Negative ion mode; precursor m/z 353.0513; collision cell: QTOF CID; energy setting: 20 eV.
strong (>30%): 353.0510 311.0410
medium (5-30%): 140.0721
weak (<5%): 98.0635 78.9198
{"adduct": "[M-H]-", "formula": "C15H19BrN2O3", "smiles": "CC(=O)N1CCCC(O)(C(=O)NCc2cccc(Br)c2)C1"}
